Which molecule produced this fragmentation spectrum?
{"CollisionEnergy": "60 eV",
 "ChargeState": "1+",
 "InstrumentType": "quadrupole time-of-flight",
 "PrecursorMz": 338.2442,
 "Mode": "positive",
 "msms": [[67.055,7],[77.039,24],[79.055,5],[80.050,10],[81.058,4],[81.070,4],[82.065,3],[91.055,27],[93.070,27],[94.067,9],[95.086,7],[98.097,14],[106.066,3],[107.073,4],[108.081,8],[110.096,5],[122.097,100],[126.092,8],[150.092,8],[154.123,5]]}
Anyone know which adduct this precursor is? [M+H]+
What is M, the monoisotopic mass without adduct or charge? 337.2365
Which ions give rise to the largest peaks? 122.097 C8H12N+; 93.070 C7H9+; 91.055 C7H7+
What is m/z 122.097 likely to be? C8H12N+
To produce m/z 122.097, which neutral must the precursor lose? C10H20N2O3
Empirical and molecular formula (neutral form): C18H31N3O3
Groups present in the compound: amide, lactam, alcohol, tertiary amine, pyrrolidine
Any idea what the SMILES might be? O=C(CN1CCC(O)(C2CC2)C1)NCCCN1CCCCCC1=O
So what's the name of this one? 2-(3-cyclopropyl-3-hydroxypyrrolidin-1-yl)-N-[3-(2-oxoazepan-1-yl)propyl]acetamide
